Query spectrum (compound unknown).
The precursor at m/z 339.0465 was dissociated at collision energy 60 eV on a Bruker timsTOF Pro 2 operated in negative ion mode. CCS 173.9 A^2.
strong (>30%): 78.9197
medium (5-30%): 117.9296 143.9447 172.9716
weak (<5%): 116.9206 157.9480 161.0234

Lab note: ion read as [M-H]-, so M = 339.0465 + 1.0073 = 340.0538 Da.
The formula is C13H17BrN4O2 (+0.8 ppm, RDBE 7).
Fragments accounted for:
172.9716 C5H6BrN2-, loss of C8H10N2O2
143.9447 C4H3BrN-, loss of C9H13N3O2
78.9197 Br-, loss of C13H16N4O2; bromide
Matched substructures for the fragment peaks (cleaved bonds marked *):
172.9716 *c1[nH]nc(CC)c1Br
Compound: 4-(4-bromo-3-ethyl-1H-pyrazole-5-carbonyl)-1-cyclopropylpiperazin-2-one. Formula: C13H17BrN4O2. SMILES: CCc1n[nH]c(C(=O)N2CCN(C3CC3)C(=O)C2)c1Br.
Positional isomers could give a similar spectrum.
